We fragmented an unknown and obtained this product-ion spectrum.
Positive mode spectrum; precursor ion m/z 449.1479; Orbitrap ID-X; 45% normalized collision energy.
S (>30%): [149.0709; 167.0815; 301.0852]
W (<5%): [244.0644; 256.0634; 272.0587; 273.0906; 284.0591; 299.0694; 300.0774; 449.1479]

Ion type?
[M+H]+
Exact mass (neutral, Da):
448.1415
Fragment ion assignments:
301.0852 C15H14ClN4O+, 272.0587 C14H11ClN3O+, 149.0709 C8H9N2O+
Label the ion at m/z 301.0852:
C15H14ClN4O+
Interpret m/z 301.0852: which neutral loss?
C8H8N2O
Chemical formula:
C23H21ClN6O2
Present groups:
amide; benzene ring; pyrazole; pyrimidine; aryl chloride
Predicted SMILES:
O=C(c1n[nH]c2c1CCCC2)N1CCc2c(nc3cc(-c4ccccc4Cl)[nH]n3c2=O)C1
